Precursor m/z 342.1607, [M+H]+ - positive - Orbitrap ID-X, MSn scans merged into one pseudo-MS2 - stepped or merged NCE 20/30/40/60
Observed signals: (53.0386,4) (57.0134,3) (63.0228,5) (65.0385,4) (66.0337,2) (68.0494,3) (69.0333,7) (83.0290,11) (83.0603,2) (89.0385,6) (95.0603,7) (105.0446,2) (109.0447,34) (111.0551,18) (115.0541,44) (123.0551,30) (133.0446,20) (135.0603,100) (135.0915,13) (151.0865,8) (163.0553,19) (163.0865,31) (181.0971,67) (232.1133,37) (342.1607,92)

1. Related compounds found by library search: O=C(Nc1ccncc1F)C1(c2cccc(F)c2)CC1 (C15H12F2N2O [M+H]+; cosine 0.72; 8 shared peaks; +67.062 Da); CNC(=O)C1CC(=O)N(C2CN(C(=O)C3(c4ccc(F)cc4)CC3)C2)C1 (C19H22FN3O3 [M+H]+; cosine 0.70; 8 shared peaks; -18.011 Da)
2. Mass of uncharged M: 341.1540
3. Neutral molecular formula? C19H20FN3O2
4. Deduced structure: c1cc(C)nn(CC2CN(C(=O)C3(c4ccc(F)cc4)CC3)C2)c1=O
